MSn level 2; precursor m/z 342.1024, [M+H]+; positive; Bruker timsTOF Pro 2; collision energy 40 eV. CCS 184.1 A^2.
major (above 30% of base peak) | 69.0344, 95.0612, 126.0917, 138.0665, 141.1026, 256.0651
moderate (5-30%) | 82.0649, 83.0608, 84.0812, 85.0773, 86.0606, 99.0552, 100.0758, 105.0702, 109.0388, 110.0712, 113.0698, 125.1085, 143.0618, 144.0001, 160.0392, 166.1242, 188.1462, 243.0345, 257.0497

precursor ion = C15H18ClFN3O3+
fragments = 256.0651 C11H12ClFN3O+, 141.1026 C7H13N2O+, 138.0665 C6H8N3O+, 126.0917 C7H12NO+, 69.0344 C4H5O+
formula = C15H17ClFN3O3
groups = amide; lactam; benzene ring; piperazine; aryl fluoride; aryl chloride
smiles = C1(C)(C)C(=O)N(C)CCN1C(=O)C(=O)Nc1ccc(Cl)c(F)c1
